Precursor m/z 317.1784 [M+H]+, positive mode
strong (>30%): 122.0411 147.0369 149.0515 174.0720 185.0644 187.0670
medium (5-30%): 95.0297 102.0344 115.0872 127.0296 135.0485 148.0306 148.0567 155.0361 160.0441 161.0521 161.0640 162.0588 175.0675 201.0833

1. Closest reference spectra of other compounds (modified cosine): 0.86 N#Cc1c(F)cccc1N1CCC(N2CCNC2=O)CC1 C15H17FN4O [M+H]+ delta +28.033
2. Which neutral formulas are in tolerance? C17H21FN4O (+3.7 ppm), C13H26F2O6 (+4.4 ppm), C9H25FN6O3S (+5.8 ppm), C12H21F5N4 (+7.9 ppm), C16H25FO5 (+8.0 ppm); 24 CHNOPSFCl formulas within 10 ppm
3. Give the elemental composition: C17H21FN4O
4. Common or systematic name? 2-[4-(3-ethyl-2-oxoimidazolidin-1-yl)piperidin-1-yl]-6-fluorobenzonitrile
5. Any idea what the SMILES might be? CCN1CCN(C2CCN(c3cccc(F)c3C#N)CC2)C1=O
6. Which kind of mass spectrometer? Bruker timsTOF Pro 2
7. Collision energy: 60 eV
